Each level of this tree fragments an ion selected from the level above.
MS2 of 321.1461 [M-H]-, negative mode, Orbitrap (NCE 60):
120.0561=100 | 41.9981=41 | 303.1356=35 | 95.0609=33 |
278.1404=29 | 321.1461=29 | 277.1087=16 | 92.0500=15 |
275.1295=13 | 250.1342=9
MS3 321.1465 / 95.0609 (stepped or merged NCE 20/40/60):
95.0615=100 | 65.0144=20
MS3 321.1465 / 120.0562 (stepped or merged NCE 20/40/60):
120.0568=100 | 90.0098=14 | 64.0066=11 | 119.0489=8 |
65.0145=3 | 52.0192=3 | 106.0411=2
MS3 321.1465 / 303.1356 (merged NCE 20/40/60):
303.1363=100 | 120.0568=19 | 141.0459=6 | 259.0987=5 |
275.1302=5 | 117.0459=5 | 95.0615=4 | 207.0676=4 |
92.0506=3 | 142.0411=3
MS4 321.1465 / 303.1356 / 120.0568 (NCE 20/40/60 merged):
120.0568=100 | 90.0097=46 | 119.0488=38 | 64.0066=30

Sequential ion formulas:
C17H17N6O-, minus C12H10N4O gives C5H7N2-
C17H17N6O-, minus H2O gives C17H15N6-
Formula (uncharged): C17H18N6O
Annotation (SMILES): Cc1cc(Nc2ccc(C(N)=O)cc2)nc(-n2nc(C)cc2C)n1
